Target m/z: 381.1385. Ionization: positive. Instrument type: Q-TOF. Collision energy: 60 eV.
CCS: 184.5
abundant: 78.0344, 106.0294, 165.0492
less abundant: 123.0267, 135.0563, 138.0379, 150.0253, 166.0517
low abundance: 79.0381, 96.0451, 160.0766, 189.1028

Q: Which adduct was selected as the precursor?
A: [M+H]+
Q: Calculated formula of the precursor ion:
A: C20H21N4O2S+
Q: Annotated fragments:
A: 165.0492 C8H9N2S+, 150.0253 C7H6N2S+, 135.0563 C7H7N2O+, 106.0294 C6H4NO+, 78.0344 C5H4N+
Q: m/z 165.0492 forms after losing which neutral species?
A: C12H12N2O2
Q: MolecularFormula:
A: C20H20N4O2S
Q: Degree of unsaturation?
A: 13
Q: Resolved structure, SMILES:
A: Cc1cccc2sc(NC(=O)C3CCN(C(=O)c4ccccn4)CC3)nc12
